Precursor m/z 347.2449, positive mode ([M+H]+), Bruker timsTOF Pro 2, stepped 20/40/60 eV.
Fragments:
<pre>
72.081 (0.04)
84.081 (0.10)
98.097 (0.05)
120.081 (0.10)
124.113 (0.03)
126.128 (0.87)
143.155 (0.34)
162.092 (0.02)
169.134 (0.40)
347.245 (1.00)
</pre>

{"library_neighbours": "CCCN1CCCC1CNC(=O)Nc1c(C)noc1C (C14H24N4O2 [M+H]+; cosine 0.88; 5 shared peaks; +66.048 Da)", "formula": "C19H30N4O2", "fragments": "169.134 C9H17N2O+, 143.155 C8H19N2+, 126.128 C8H16N+, 120.081 C8H10N+, 98.097 C6H12N+, 84.081 C5H10N+, 72.081 C4H10N+", "diagnostic_ions": "84.081 = tetrahydropyridinium (piperidine type)", "groups": "amide, tertiary amine, urea, benzene ring, piperidine", "name": "N-[4-(2-{[(1-propylpiperidin-4-yl)carbamoyl]amino}ethyl)phenyl]acetamide", "smiles": "CCCN1CCC(NC(=O)NCCc2ccc(NC(C)=O)cc2)CC1"}
